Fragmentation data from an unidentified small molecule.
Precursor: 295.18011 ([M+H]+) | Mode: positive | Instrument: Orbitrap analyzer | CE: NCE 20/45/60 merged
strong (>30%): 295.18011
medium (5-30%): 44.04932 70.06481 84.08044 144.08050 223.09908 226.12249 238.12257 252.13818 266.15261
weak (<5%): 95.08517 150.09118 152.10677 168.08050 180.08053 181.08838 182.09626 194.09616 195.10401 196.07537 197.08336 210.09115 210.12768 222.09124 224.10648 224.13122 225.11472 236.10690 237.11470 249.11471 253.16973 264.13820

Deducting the [M+H]+ adduct from the precursor gives 295.18011 - 1.0073 = 294.1728 Da.
A 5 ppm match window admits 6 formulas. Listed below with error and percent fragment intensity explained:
C9H20F2N8O +0.1 ppm, 86%
C11H26N4O3S +0.9 ppm, 30%
C19H22N2O -1.3 ppm, 93%
C11H24ClFN6 -2.3 ppm, 65%
C12H19FN8 +4.0 ppm, 42%
Fragment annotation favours C19H22N2O, with a -1.3 ppm error and RDBE of 10.
Going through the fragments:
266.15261 C18H20NO+, loss of CH3N
252.13818 C17H18NO+, loss of C2H5N
238.12257 C16H16NO+, loss of C3H7N
226.12249 C15H16NO+, loss of C4H7N
223.09908 C15H13NO+, loss of C4H10N
144.08050 C10H10N+, loss of C9H13NO
84.08044 C5H10N+, loss of C14H13NO; tetrahydropyridinium (piperidine type)
70.06481 C4H8N+, loss of C15H15NO
44.04932 C2H6N+, loss of C17H17NO
Here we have eburnamonine, C19H22N2O, whose SMILES is CCC12CCCN3CCc4c(n(c5ccccc45)C(=O)C1)C32.
Natural-product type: Alkaloids / Tryptophan alkaloids
Which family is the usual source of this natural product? Apocynaceae
